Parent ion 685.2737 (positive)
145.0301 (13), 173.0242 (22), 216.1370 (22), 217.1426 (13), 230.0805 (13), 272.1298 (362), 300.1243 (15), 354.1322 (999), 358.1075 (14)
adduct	[2M+Na]+
formula	C18H21NO5
fragments	354.1322 C18H21NNaO5+; 272.1298 C16H18NO3+
groups	ester, amide, methoxy, benzene ring
smiles	COC(=O)C(CC(C)C)N(C)C(=O)c1cc2ccccc2c(=O)o1
name	methyl 4-methyl-2-[N-methyl-1-(1-oxo-1H-isochromen-3-yl)formamido]pentanoate
instrument	Bruker timsTOF Pro 2
collision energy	60 eV
ccs	254.3
